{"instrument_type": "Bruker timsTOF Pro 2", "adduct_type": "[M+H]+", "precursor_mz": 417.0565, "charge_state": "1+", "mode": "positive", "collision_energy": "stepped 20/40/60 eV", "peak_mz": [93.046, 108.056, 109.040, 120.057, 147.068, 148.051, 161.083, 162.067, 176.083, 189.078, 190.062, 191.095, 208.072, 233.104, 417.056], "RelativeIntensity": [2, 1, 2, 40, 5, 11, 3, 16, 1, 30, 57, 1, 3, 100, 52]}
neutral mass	416.0484
precursor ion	C18H18BrN4O3+
fragments	233.104 C11H13N4O2+; 190.062 C9H8N3O2+; 189.078 C9H9N4O+; 162.067 C8H8N3O+; 161.083 C8H9N4+; 148.051 C7H6N3O+; 147.068 C7H7N4+; 120.057 C6H6N3+
formula	C18H17BrN4O3
rdbe	12
groups	amide; benzene ring; pyrazole; aryl bromide
smiles	c1(Br)ccc2c(c1)CN(C(=O)c1nc(-c3cnn(C)c3)oc1C)CCO2
